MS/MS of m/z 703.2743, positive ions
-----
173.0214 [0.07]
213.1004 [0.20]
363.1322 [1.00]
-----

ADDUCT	[2M+Na]+
NEUTRAL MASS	340.1423
FORMULA	C19H20N2O4
PRECURSOR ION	C38H40N4NaO8+
FRAGMENTS	363.1322 C19H20N2NaO4+, 213.1004 C11H14N2NaO+, 173.0214 C8H6NaO3+
RDBE	11
SMILES	COc1cccc(C(=O)NC2CC(C)N(c3ccccc3)C2=O)c1O
INSTRUMENT	Bruker timsTOF Pro 2
COLLISION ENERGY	40 eV
CCS	265.4
